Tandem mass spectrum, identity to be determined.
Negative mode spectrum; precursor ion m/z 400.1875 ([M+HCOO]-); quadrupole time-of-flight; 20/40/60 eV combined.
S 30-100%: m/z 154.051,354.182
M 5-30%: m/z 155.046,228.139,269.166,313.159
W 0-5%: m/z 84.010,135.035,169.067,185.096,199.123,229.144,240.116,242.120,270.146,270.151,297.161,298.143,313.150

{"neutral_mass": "355.1896", "fragments": "354.182 C20H24N3O3-; 297.161 C18H21N2O2-; 242.120 C15H16NO2-; 228.139 C15H18NO-; 84.010 C3H2NO2-", "neutral_losses": "CH2O2 (formic acid from the adduct) to 354.182", "formula": "C20H25N3O3", "rdbe": "10", "smiles": "Cc1noc(C2CC(O)CN2C(=O)CC=Cc2ccc(C(C)C)cc2)n1", "name": "1-[(2R,4R)-4-hydroxy-2-(3-methyl-1,2,4-oxadiazol-5-yl)pyrrolidin-1-yl]-4-[4-(propan-2-yl)phenyl]but-3-en-1-one"}
